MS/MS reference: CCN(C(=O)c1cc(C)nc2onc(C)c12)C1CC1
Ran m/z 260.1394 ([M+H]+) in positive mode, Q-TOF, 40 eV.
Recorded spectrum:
Tall, above 30% of base peak: 108.045; 119.061 [C7H7N2+]; 120.068 [C7H8N2+]; 122.060; 133.041 [C7H5N2O+]; 135.056 [C7H7N2O+]; 147.056 [C8H7N2O+]; 148.065 [C8H8N2O+]; 159.058; 161.035 [C8H5N2O2+]; 163.051 [C8H7N2O2+]; 173.072; 176.070; 177.066 [C9H9N2O2+]; 189.066 [C10H9N2O2+]; 190.071; 191.083; 192.078 [C9H10N3O2+]; 204.079 [C10H10N3O2+]
